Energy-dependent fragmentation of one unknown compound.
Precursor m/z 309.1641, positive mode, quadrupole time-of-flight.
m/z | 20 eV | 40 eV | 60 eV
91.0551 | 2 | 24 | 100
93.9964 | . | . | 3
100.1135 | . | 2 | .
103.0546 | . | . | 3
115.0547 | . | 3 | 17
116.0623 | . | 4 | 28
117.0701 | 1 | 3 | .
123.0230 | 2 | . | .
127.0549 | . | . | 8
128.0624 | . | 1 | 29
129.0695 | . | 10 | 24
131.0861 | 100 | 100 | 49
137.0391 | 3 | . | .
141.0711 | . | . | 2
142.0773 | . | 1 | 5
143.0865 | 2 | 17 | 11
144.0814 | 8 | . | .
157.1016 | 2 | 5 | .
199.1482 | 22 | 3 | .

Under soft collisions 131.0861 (C10H11+) leads; under hard collisions 91.0551 (C7H7+) leads.
adduct	[M+H]+
fragments	131.0861 C10H11+; 129.0695 C10H9+; 128.0624 C10H8+; 116.0623 C9H8+; 115.0547 C9H7+; 91.0551 C7H7+
formula	C16H24N2O2S
smiles	CC(C1CC1)N(C)S(=O)(=O)NC1CCc2ccccc2C1
name	(1-cyclopropylethyl)(methyl)[(1,2,3,4-tetrahydronaphthalen-2-yl)sulfamoyl]amine
